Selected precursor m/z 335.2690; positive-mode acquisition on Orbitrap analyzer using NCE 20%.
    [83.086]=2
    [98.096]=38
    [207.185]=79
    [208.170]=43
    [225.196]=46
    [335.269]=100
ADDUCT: [M+H]+
FORMULA: C20H34N2O2
FRAGMENTS: 225.196 C13H25N2O+, 208.170 C13H22NO+, 207.185 C13H23N2+, 98.096 C6H12N+
RDBE: 5
SMILES: C1CCCC(C(=O)NC2CCCCC2NC(=O)C2CCCCC2)C1
